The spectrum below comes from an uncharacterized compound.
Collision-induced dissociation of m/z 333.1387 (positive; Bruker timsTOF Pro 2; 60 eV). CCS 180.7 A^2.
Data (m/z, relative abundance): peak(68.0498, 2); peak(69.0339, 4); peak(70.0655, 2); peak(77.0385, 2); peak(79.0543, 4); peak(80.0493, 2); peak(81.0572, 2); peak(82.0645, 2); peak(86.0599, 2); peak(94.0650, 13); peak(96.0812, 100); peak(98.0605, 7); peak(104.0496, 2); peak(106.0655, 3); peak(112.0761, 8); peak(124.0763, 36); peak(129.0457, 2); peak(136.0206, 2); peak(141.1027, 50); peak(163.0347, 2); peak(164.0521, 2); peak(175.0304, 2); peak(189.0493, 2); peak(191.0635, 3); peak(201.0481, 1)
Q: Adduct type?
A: [M+H]+
Q: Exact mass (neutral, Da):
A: 332.1307
Q: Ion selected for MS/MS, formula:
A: C16H21N4O2S+
Q: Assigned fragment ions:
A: 141.1027 C7H13N2O+, 124.0763 C7H10NO+, 96.0812 C6H10N+
Q: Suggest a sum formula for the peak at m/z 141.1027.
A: C7H13N2O+
Q: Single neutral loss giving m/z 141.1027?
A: C9H8N2OS
Q: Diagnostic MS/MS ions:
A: 70.0655 = pyrrolinium (proline/pyrrolidine immonium)
Q: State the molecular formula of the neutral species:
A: C16H20N4O2S
Q: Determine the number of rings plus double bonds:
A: 9
Q: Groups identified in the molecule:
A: amide; tertiary amine; nitrile; pyrrolidine; thiophene
Q: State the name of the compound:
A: 1-[1-({3-cyano-4H,5H,6H-cyclopenta[b]thiophen-2-yl}carbamoyl)ethyl]pyrrolidine-3-carboxamide
Q: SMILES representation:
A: CC(C(=O)Nc1sc2c(c1C#N)CCC2)N1CCC(C(N)=O)C1
